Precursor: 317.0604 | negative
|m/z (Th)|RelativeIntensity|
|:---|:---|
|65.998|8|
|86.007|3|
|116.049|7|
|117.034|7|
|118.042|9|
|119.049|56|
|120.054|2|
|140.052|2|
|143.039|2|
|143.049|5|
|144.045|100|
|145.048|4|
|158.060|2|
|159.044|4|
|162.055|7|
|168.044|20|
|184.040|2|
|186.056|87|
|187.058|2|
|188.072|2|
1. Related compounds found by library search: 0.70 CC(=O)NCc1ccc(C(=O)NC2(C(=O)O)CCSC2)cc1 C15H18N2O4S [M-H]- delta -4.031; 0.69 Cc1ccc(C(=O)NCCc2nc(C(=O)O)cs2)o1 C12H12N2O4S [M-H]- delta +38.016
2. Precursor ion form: [M-H]-
3. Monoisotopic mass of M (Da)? 318.0674
4. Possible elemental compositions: C15H14N2O4S (+0.8 ppm), C18H10F4O (+2.8 ppm), C9H15N6O3PS (+4.0 ppm), C9H19ClN2O6S (+7.7 ppm), C15H11FN2O5 (+7.8 ppm); 80 CHNOPSFCl formulas within 10 ppm
5. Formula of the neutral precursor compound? C15H14N2O4S
6. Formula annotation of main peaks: 162.055 C9H8NO2-, 144.045 C9H6NO-, 119.049 C8H7O-, 118.042 C8H6O-, 117.034 C8H5O-, 116.049 C8H6N-
7. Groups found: carboxylic acid; amide; benzene ring; thiazole
8. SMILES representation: O=C(NCCc1nc(C(=O)O)cs1)c1ccc2c(c1)CCO2
9. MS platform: Bruker timsTOF Pro 2
10. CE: 60 eV
11. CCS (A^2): 174.3
